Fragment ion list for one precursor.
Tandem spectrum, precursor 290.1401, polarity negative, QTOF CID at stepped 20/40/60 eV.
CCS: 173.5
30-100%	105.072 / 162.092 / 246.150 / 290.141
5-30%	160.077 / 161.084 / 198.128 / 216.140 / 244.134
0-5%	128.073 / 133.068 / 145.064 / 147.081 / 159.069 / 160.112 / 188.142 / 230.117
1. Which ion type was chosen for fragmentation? [M-H]-
2. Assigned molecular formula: C16H21NO4
3. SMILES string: Cc1ccc(C)c(C(=O)N(CC(=O)O)C2CCOCC2)c1
4. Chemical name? 2-[1-(2,5-dimethylphenyl)-N-(oxan-4-yl)formamido]acetic acid
